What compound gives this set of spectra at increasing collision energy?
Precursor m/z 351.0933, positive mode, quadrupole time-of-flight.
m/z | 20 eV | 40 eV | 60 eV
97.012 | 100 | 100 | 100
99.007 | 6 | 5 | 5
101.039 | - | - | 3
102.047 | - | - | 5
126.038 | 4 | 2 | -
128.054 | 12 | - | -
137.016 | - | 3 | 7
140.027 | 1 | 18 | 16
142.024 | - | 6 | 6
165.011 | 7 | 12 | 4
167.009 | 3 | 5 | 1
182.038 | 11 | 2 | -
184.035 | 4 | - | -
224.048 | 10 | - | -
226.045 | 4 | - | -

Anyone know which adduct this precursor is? [M+H]+. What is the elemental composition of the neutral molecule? C17H19ClN2O2S. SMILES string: CC(=O)NC(CC(=O)N(C)Cc1cccs1)c1ccc(Cl)cc1. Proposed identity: 3-(4-chlorophenyl)-3-acetamido-N-methyl-N-[(thiophen-2-yl)methyl]propanamide.
